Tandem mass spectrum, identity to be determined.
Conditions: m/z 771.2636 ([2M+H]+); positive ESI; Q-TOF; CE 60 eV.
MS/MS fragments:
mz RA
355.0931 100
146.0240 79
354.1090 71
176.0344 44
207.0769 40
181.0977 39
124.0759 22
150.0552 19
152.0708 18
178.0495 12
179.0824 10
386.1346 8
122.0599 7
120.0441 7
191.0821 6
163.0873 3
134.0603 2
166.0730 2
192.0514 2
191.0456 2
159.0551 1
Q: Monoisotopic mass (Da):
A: 385.1274
Q: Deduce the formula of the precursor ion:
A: C38H39N6O12+
Q: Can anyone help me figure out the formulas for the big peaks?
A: 355.0931 C18H15N2O6+; 354.1090 C18H16N3O5+; 146.0240 C8H4NO2+
Q: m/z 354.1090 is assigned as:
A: C18H16N3O5+
Q: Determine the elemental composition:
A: C19H19N3O6
Q: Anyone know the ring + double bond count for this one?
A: 12
Q: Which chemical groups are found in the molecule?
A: ester, amide, methoxy, benzene ring
Q: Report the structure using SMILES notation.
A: CNC(=O)c1ccc(OC)c(NC(=O)C(=O)Nc2ccc(C(=O)OC)cc2)c1
